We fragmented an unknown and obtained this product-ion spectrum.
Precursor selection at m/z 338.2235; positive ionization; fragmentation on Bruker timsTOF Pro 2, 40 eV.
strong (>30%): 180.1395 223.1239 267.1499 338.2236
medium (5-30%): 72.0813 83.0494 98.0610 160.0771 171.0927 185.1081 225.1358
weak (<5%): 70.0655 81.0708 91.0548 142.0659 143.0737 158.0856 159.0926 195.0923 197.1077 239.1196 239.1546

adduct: [M+H]+
precursor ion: C21H28N3O+
neutral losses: C4H9N (pyrrolidine) to 267.1499
formula: C21H27N3O
rdbe: 10
groups: amide; benzene ring; pyridine; piperidine; pyrrolidine
smiles: Cc1cc(N2CCC(CC(=O)N3CCCC3)CC2)nc2ccccc12
